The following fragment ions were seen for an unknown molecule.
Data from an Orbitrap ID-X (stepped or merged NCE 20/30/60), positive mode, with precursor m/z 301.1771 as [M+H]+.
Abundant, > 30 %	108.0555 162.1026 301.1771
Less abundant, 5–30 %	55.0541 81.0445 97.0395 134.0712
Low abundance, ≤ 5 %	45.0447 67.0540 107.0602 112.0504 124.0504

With [M+H]+ as the ion type, we get M = 301.1771 - 1.0073 = 300.1698.
Against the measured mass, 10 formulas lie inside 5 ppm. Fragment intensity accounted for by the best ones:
C15H20N6O -0.1 ppm, 100%
C7H22ClFN10 -1.1 ppm, 38%
C15H28N2S2 +1.4 ppm, 11%
C12H21FN6O2 -3.9 ppm, 100%
C14H24N2O5 +4.3 ppm, 17%
Coverage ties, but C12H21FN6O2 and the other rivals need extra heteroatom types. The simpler C15H20N6O is right (-0.1 ppm; RDBE 9).
With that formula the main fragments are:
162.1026 C9H12N3+, loss of C6H9N3O
134.0712 C7H8N3+, loss of C8H13N3O
108.0555 C5H6N3+, loss of C10H15N3O
107.0602 C6H7N2+, loss of C9H14N4O
97.0395 C4H5N2O+, loss of C11H16N4
81.0445 C4H5N2+, loss of C11H16N4O
55.0541 C4H7+, loss of C11H14N6O
Putative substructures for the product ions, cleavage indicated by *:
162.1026 *C1CCN(c2cnccn2)CC1
97.0395 *Oc1cc(*)ncn1
81.0445 *c1cnccn1
Identified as CCOc1cc(NC2CCN(c3cnccn3)CC2)ncn1 (molecular formula C15H20N6O).
